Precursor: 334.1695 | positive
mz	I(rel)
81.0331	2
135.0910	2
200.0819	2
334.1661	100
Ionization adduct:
[M+H]+
Formula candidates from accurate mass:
C16H23N5OS (-0.3 ppm), C15H25ClFN3O2 (+0.9 ppm), C10H26Cl2FN7 (+3.4 ppm); 17 CHNOPSFCl formulas within 5 ppm
What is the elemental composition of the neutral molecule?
C16H23N5OS
Report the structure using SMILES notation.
CC(C)(C)NC(=O)CSc1nncn1NCc1ccc(C)cc1
Which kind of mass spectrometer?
Orbitrap ID-X
Which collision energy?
NCE 20
